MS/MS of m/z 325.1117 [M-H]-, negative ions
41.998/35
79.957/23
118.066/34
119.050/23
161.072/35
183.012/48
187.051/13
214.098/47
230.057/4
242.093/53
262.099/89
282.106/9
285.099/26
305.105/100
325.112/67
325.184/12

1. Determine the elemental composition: C14H16F2N4O3
2. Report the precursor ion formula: C14H15F2N4O3-
3. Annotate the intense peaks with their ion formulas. 305.105 C14H14FN4O3-; 262.099 C13H13FN3O2-; 242.093 C13H12N3O2-
4. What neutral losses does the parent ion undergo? FH (hydrogen fluoride) to 305.105
5. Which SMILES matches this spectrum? NC(CC(F)F)C(=O)Nc1ccc(C2CC(=O)NC(=O)N2)cc1
6. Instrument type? Orbitrap ID-X, MSn scans merged into one pseudo-MS2
7. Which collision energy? NCE 20/30/40/60 merged
